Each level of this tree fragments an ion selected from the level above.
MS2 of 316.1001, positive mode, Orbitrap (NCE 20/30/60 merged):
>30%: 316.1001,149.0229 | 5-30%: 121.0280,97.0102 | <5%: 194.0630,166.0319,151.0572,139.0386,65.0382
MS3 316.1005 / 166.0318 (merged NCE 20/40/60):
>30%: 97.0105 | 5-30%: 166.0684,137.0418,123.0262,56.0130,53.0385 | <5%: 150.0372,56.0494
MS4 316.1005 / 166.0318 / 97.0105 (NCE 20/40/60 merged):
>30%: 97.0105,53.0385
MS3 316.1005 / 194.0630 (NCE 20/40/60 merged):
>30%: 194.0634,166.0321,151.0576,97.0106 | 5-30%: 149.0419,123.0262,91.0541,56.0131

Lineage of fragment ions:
C17H18NO3S+, minus C9H10O2 gives C8H8NOS+, minus C3H3NO gives C5H5S+
C17H18NO3S+, minus C7H6O2 gives C10H12NOS+
Q: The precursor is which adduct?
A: [M+H]+
Q: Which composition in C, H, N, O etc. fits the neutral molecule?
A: C17H17NO3S
Q: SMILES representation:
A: O=C(c1ccc2c(c1)OCO2)N1CCC(c2cccs2)CC1
